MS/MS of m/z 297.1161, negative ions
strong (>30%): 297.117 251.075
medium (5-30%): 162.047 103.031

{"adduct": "[M-H]-", "formula": "C16H15FN4O", "precursor_ion": "C16H14FN4O-", "smiles": "CCOc1ncccc1CNc1ncnc2c(F)cccc12", "instrument": "Bruker timsTOF Pro 2", "collision_energy": "20 eV", "ccs": "173.4"}
